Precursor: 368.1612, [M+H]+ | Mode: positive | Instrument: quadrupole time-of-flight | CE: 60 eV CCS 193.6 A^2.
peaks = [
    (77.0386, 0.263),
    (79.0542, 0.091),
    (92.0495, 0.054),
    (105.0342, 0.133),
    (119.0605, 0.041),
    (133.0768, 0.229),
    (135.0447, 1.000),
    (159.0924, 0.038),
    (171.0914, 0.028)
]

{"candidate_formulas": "C20H21N3O4 (+2.0 ppm), C20H24ClF2NO (+6.7 ppm), C11H24F3N3O7 (-7.4 ppm); 74 CHNOPSFCl formulas within 10 ppm", "formula": "C20H21N3O4", "diagnostic_ions": "135.0447 = methylenedioxybenzyl or methoxybenzoyl; 77.0386 = phenyl", "name": "N-[(1,3-dioxaindan-5-yl)methyl]-2-(3-methyl-4-oxo-2,3,4,5-tetrahydro-1H-1,5-benzodiazepin-1-yl)acetamide", "smiles": "CC1CN(CC(=O)NCc2ccc3c(c2)OCO3)c2ccccc2NC1=O"}
